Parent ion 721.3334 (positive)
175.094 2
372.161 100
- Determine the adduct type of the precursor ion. [2M+Na]+
- Chemical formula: C17H21F2N5O
- Key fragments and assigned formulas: 372.161 C17H21F2N5NaO+
- MS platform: Bruker timsTOF Pro 2
- CE: stepped 20/40/60 eV
- CCS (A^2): 250.0
